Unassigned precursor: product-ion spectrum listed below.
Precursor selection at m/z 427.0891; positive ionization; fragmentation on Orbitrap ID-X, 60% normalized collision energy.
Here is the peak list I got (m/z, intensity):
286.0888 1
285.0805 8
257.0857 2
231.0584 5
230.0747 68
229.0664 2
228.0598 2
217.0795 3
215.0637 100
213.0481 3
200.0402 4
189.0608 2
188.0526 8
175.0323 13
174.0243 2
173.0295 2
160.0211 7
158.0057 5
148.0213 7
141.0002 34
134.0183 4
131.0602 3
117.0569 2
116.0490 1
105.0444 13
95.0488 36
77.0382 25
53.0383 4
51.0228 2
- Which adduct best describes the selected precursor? [M+H]+
- Neutral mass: 426.0820
- Ion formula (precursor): C20H19N4O3S2+
- Which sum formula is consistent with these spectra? C20H18N4O3S2
- Number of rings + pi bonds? 14
- 2D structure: C(NS(=O)(=O)c1ccccc1)c1nc(-c2cccc(-c3csc(CC)n3)c2)no1
- Which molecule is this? N-({3-[3-(2-ETHYL-1,3-THIAZOL-4-YL)PHENYL]-1,2,4-OXADIAZOL-5-YL}METHYL)BENZENESULFONAMIDE
